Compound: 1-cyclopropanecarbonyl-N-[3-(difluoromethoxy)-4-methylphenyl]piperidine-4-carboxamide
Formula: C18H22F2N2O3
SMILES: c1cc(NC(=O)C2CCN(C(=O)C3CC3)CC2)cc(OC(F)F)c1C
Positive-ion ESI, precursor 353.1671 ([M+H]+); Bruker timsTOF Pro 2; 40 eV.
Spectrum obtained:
mass_to_charge <- c(69.034, 84.082, 94.066, 110.061, 112.076, 152.107, 217.135, 224.089)
int <- c(5, 30, 5, 3, 100, 5, 3, 3)
assignment <- c("C4H5O+", "C5H10N+", NA, NA, "C6H10NO+", "C9H14NO+", NA, "C12H12F2NO+")
CCS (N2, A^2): 183.4
